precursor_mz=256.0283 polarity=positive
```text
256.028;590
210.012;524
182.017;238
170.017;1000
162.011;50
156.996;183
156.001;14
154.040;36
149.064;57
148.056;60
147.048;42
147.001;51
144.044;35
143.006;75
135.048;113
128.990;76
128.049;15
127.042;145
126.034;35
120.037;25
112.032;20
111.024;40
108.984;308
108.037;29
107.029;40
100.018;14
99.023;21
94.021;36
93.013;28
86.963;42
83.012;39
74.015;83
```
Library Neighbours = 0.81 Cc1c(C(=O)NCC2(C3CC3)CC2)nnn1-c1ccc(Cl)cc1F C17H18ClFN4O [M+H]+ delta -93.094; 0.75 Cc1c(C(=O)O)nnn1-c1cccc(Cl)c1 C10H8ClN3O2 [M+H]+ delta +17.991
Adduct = [M+H]+
Candidate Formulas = C10H7ClFN3O2 (-0.2 ppm), C9H7FN3O3P (+0.5 ppm), C11H11ClNO2P (-2.2 ppm); 15 CHNOPSFCl formulas within 5 ppm
Formula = C10H7ClFN3O2
Smiles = Cc1c(C(=O)O)nnn1-c1ccc(Cl)cc1F
Instrument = Orbitrap ID-X, MSn scans merged into one pseudo-MS2
Collision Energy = merged NCE 15/20/30/40/60
